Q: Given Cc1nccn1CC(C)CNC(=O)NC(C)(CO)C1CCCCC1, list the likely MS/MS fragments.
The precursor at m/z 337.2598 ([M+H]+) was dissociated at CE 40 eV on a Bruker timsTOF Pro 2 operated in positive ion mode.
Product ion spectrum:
over 30%: 115.087 [C5H11N2O+]. 5 to 30%: 72.081 [C4H10N+] 73.040 [C2H5N2O+] 83.060 [C4H7N2+] 180.114 [C9H14N3O+] 255.206 [C14H27N2O2+]. up to 5%: 81.070 [C6H9+].
Ion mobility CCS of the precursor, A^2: 182.5
